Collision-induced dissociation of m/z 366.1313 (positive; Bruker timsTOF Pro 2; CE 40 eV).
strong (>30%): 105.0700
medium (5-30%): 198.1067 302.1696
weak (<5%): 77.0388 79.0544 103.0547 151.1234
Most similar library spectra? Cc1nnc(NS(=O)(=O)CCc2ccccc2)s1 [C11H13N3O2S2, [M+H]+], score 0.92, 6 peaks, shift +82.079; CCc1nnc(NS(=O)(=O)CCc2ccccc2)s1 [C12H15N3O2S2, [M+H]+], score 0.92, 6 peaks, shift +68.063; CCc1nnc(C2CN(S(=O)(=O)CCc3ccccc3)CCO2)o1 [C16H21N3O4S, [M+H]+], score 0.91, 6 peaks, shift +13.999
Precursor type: [M+H]+
Candidate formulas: C12H24ClF3N3O2P (-1.8 ppm), C17H23N3O2S2 (+2.3 ppm), C21H19NO5 (-6.3 ppm), C15H14F3N7O (+7.8 ppm), C9H22F2N5O6P (-9.7 ppm); 96 CHNOPSFCl formulas within 10 ppm
What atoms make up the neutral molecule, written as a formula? C17H23N3O2S2
What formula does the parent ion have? C17H24N3O2S2+
Assign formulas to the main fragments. 198.1067 C9H16N3S+, 105.0700 C8H9+, 79.0544 C6H7+
Diagnostic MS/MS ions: 77.0388 = phenyl
Molecular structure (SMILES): Cc1ccccc1CS(=O)(=O)Nc1nnc(CC2CCCCC2)s1
